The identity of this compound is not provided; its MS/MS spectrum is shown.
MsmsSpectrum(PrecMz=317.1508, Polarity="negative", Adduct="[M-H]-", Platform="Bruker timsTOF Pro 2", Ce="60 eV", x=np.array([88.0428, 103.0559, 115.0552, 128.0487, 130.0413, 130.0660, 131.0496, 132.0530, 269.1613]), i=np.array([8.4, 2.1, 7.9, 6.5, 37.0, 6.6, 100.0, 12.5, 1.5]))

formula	C17H22N2O4
smiles	C1c2ccccc2C1C(=O)N1CCOC(CN(C)CC(=O)O)C1
name	2-{[(4-{bicyclo[4.2.0]octa-1,3,5-triene-7-carbonyl}morpholin-2-yl)methyl](methyl)amino}acetic acid
